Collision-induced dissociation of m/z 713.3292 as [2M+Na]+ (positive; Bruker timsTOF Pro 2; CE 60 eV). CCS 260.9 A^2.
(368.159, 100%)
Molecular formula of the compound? C18H23N3O4. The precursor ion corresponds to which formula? C36H46N6NaO8+. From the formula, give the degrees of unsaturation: 9.
